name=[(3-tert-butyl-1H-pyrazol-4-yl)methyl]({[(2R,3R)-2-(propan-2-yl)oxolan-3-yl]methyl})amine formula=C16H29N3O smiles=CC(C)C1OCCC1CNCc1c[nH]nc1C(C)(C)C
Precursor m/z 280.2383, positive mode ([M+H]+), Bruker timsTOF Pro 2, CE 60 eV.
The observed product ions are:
m/z: 80.050,83.061,95.062,107.061,109.077,121.077,122.084,137.108
Intensity: 4,6,27,5,3,22,100,12
annotation: C5H6N+,C4H7N2+,C5H7N2+,C6H7N2+,C6H9N2+,C7H9N2+,C7H10N2+,C8H13N2+
CCS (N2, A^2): 170.1
